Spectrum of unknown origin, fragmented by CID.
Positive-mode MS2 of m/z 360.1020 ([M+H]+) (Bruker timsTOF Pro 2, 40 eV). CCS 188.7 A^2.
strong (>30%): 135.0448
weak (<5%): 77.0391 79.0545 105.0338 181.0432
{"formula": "C17H17N3O4S", "smiles": "O=C(Cc1csc(N2CCCC2=O)n1)NCc1ccc2c(c1)OCO2", "name": "N-[(1,3-dioxaindan-5-yl)methyl]-2-[2-(2-oxopyrrolidin-1-yl)-1,3-thiazol-4-yl]acetamide"}
